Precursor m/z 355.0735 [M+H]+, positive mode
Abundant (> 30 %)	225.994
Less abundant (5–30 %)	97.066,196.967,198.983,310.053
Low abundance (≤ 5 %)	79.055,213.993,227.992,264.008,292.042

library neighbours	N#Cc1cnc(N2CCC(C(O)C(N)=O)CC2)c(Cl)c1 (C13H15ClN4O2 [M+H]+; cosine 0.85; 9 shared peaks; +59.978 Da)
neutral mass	354.0650
formula	C15H16Cl2N4O2
smiles	NC(=O)C1(CNc2cnc3cc(Cl)c(Cl)cc3n2)CCOCC1
instrument	Bruker timsTOF Pro 2
collision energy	40 eV
ccs	180.5
